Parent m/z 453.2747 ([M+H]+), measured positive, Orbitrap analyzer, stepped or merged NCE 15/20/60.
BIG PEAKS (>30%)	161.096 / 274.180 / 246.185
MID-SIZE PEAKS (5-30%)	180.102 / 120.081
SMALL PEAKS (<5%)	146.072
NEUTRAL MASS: 452.2675
PRECURSOR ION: C27H37N2O4+
FORMULA: C27H36N2O4
SMILES: COC(=O)C(Cc1ccccc1)NC(=O)C(CC(C)C)NC(=O)c1ccc(C(C)(C)C)cc1
